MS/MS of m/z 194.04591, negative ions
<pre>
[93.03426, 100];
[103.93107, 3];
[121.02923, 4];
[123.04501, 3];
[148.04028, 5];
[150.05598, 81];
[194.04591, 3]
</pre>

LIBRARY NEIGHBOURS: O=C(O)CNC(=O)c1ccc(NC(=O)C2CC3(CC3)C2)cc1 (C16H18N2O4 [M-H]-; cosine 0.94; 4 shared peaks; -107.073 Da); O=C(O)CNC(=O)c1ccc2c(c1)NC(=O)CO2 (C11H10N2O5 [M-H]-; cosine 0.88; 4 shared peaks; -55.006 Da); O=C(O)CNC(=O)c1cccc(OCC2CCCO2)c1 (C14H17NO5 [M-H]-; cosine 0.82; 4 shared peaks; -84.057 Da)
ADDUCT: [M-H]-
NEUTRAL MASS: 195.0532
FORMULA: C9H9NO4
FRAGMENTS: 150.05598 C8H8NO2-, 148.04028 C8H6NO2-, 121.02923 C7H5O2-, 93.03426 C6H5O-
NEUTRAL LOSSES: CO2 (carbon dioxide) to 150.05598, CH2O2 (formic acid (or H2O + CO)) to 148.04028
SMILES: O=C(O)CNC(=O)c1cccc(O)c1
NAME: 3-hydroxyhippuric acid
INSTRUMENT: Orbitrap ID-X
COLLISION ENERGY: NCE 30
